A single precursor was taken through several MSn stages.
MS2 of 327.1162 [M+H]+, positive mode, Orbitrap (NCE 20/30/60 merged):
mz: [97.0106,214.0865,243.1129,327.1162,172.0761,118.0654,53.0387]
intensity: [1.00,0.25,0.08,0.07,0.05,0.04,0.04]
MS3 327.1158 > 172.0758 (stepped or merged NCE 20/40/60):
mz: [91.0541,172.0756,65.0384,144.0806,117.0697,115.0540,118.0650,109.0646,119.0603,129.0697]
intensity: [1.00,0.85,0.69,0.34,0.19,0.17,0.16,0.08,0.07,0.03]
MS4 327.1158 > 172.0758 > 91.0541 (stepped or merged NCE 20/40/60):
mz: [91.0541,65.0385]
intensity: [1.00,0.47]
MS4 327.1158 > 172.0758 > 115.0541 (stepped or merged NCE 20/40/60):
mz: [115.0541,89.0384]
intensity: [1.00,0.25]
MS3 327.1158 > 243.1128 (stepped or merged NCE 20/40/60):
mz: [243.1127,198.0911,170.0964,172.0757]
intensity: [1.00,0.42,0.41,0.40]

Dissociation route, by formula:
C18H19N2O2S+ -(C7H9NOS)-> C11H10NO+ -(C4H3NO)-> C7H7+
C18H19N2O2S+ -(C7H9NOS)-> C11H10NO+ -(C2H3NO)-> C9H7+
C18H19N2O2S+ -(C4H4S)-> C14H15N2O2+
{"formula": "C18H18N2O2S", "smiles": "Cc1ccc(-c2nocc2CCC(=O)NCc2cccs2)cc1", "name": "3-[3-(4-METHYLPHENYL)-1,2-OXAZOL-4-YL]-N-[(THIOPHEN-2-YL)METHYL]PROPANAMIDE"}
